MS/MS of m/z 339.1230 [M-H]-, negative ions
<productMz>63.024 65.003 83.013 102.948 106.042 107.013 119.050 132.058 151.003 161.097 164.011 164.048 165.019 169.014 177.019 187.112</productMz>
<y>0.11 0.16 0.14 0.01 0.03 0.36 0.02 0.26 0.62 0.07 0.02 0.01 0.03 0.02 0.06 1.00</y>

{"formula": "C20H20O5", "fragments": "187.112 C13H15O-; 177.019 C9H5O4-; 161.097 C11H13O-; 151.003 C7H3O4-; 132.058 C9H8O-; 107.013 C6H3O2-; 106.042 C7H6O-; 63.024 C5H3-", "rdbe": "11", "class": "Phenylpropanoids and polyketides > Flavonoids > Flavans", "name": "Licoflavanone", "smiles": "CC(C)=CCc1cc(C2CC(=O)c3c(O)cc(O)cc3O2)ccc1O", "main_family": "Fabaceae", "instrument": "Orbitrap ID-X", "collision_energy": "NCE 45%"}
